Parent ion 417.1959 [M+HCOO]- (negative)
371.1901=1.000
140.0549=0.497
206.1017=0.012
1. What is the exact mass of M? 372.1984
2. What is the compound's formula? C20H28N4OS
3. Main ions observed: 371.1901 C20H27N4OS-; 140.0549 C7H10NS-
4. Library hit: N-[1-(4-tert-butyl-1,3-thiazol-2-yl)ethyl]-4-(pyridin-4-yl)piperidine-1-carboxamide
5. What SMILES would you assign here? C(=O)(NC(C)c1nc(C(C)(C)C)cs1)N1CCC(c2ccncc2)CC1
6. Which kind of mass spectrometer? Bruker timsTOF Pro 2
7. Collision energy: 20/40/60 eV combined
8. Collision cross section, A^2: 212.9
